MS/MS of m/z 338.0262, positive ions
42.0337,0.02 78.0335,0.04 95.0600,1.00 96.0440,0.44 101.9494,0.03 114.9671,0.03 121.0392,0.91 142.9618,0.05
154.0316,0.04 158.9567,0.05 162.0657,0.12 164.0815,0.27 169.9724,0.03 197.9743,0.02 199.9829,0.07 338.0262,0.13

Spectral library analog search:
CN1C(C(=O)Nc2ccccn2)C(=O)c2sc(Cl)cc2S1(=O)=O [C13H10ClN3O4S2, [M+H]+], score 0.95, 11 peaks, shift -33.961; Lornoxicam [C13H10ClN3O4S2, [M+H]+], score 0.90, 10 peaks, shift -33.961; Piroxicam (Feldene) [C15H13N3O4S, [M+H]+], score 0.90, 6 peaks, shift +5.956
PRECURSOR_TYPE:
[M+H]+
Exact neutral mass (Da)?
337.0191
Suggest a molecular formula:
C13H11N3O4S2
Assigned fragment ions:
164.0815 C8H10N3O+; 121.0392 C6H5N2O+; 95.0600 C5H7N2+
Calculate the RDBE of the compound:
10
Substructure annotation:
amide, sulfonamide, pyridine, thiophene
Assigned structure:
CN1C(C(=O)Nc2ccccn2)=C(O)c2sccc2S1(=O)=O
Library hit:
tenoxicam
Instrument:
Orbitrap ID-X
CE:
merged NCE 20/30/60
